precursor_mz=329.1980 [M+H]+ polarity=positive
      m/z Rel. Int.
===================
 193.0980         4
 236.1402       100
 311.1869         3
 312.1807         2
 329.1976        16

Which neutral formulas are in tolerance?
C18H24N4O2 (+2.4 ppm), C15H28ClF3N2 (+4.3 ppm), C13H24F4N4O (+6.4 ppm), C14H30ClFN2O3 (-6.6 ppm), C15H25F5N2 (-9.3 ppm); 30 CHNOPSFCl formulas within 10 ppm
What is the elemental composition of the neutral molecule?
C18H24N4O2
List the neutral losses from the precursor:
H2O (water) to 311.1869
Groups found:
amide, aniline nitrogen, benzene ring, pyrimidine
Structural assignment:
Cc1nc(C(C)(C)C)[nH]c(=O)c1C(=O)NCCNc1ccccc1
MS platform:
Bruker timsTOF Pro 2
Energy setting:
20 eV
Collision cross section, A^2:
188.5
